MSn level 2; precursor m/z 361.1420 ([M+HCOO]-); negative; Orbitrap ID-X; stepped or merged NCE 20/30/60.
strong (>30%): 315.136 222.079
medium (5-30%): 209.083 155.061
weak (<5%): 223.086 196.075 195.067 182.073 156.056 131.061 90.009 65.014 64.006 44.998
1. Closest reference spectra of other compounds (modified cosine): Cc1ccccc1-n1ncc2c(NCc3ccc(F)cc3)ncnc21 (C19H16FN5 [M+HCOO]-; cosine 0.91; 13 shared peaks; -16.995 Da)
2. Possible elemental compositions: C18H16N6 (+0.5 ppm), C10H26ClN4O3P (+2.2 ppm), C11H22F2N2O6 (-2.5 ppm), C8H22FN6O4P (+4.4 ppm), C13H26ClFO5 (-4.7 ppm); 25 CHNOPSFCl formulas within 5 ppm
3. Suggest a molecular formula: C18H16N6
4. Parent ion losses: CH2O2 (formic acid from the adduct) to 315.136
5. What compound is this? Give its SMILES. Cc1cccc(-n2ncc3c(NCc4cccnc4)ncnc32)c1
